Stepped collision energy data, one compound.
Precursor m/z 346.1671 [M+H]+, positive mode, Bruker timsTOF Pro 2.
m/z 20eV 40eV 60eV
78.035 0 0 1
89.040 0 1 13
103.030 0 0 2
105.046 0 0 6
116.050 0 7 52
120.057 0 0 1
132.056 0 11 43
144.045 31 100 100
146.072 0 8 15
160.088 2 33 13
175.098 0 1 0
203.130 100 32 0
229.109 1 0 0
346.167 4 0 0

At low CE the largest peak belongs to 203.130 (C11H15N4+); by high CE, 144.045 (C9H6NO+) is largest.
Which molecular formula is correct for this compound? C20H19N5O
Propose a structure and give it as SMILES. N#Cc1cccnc1N1CCCN(C(=O)c2c[nH]c3ccccc23)CC1
